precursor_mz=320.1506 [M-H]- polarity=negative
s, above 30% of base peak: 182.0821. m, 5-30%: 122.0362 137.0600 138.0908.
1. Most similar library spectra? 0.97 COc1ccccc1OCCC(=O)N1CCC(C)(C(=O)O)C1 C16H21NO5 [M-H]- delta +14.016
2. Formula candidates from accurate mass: C17H23NO5 (+0.8 ppm), C18H27NS2 (-1.9 ppm), C15H28FNOS2 (-5.5 ppm), C15H20FN5O2 (-6.9 ppm); 28 CHNOPSFCl formulas within 10 ppm
3. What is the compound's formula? C17H23NO5
4. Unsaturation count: 7
5. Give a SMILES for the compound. COc1cc(C)ccc1OCCC(=O)N1CCCC(C(=O)O)C1
6. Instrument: Bruker timsTOF Pro 2
7. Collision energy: 20 eV
8. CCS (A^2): 188.9
